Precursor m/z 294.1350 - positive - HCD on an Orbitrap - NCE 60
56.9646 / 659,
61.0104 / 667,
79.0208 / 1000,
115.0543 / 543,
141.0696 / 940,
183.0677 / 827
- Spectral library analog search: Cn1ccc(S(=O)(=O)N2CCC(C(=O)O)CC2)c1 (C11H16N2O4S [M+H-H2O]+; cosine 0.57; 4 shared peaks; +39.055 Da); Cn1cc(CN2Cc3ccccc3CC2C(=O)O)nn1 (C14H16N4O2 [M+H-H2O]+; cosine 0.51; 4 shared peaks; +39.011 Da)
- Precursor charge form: [M+H-H2O]+
- Determine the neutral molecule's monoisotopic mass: 311.1382
- Formula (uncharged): C16H17N5O2
- Give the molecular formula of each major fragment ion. 183.0677 C12H9NO+, 141.0696 C11H9+, 115.0543 C9H7+
- Rings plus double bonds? 11
- Present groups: amide, benzene ring
- Structure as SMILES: CCCn1nnc(NC(=O)COc2ccc3ccccc3c2)n1
- Identify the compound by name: 2-(2-naphthyloxy)-N-(2-propyl-2H-tetraazol-5-yl)acetamide
